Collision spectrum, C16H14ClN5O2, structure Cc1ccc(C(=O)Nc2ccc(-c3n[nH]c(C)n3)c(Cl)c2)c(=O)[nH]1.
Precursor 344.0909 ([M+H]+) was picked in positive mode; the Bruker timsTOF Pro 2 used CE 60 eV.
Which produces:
strong (>30%): 136.0399 [C7H6NO2+] 174.0907 209.0594 108.0446 [C6H6NO+] 141.0217 80.0496 [C5H6N+] 133.0641
medium (5-30%): 105.0449 [C6H5N2+] 168.0330 153.0216 210.0579 132.0561 146.0718 152.0143 235.0392 [C10H8ClN4O+] 140.0267
Ion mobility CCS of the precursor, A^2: 182.8
